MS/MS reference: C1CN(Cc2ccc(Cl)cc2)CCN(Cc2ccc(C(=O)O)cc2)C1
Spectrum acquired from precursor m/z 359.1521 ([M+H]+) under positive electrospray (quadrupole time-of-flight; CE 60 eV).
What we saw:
(89.0388, 9) C7H5+
(90.0470, 4) C7H6+
(99.0004, 6)
(107.0494, 15) C7H7O+
(125.0156, 100) C7H6Cl+
(135.0444, 17) C8H7O2+
(154.0414, 2) C8H9ClN+
(164.0708, 3) C9H10NO2+
